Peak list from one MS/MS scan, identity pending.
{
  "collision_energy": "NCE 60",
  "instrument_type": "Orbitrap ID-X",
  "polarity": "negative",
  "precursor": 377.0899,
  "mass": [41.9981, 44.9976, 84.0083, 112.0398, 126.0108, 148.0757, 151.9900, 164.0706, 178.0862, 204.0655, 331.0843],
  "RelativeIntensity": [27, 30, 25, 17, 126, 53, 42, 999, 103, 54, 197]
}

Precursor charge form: [M+HCOO]-. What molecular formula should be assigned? C17H17ClN2O3. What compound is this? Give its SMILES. O=C(CN1C(=O)C2C3CCC(C3)C2C1=O)Nc1cccc(Cl)c1.
